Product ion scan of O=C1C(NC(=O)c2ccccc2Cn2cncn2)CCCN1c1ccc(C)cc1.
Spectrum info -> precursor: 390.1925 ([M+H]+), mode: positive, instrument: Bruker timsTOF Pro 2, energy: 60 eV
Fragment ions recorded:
m/z 91.055 <11>  104.050 <3>  116.050 <5>  118.066 <12>  120.081 <6>  132.045 <10>  145.089 <3>  158.097 <8>  159.056 <27>  160.113 <100>
Collision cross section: 187.0
